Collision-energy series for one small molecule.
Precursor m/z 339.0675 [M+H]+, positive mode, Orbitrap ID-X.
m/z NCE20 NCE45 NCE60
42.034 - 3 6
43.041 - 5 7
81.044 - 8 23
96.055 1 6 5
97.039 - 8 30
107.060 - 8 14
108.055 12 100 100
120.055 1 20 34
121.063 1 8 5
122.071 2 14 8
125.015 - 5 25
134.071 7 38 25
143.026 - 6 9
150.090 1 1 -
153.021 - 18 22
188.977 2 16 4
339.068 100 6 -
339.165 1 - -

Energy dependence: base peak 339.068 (C14H16ClN4O2S+) at low CE -> 108.055 (C5H6N3+) at high CE.
formula	C14H15ClN4O2S
smiles	Cc1ccc(S(=O)(=O)NC2CN(c3cnccn3)C2)cc1Cl
name	3-chloro-4-methyl-N-[1-(pyrazin-2-yl)azetidin-3-yl]benzene-1-sulfonamide
